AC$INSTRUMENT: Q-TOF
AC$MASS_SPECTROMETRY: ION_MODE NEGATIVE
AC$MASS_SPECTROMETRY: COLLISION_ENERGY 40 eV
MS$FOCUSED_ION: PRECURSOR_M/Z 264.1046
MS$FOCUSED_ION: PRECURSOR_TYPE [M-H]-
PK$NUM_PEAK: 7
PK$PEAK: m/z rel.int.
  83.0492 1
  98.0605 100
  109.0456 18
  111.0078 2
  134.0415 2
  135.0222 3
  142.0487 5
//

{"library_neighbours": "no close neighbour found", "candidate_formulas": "C7H16FN7OS (-0.9 ppm), C14H16FNO3 (+1.7 ppm), C12H18F3NS (+2.5 ppm), C17H15NO2 (+6.0 ppm), C12H13F2N5 (-7.6 ppm); 17 CHNOPSFCl formulas within 10 ppm", "formula": "C14H16FNO3", "smiles": "CN(CCc1ccc(F)cc1)C(=O)C1CC1C(=O)O"}
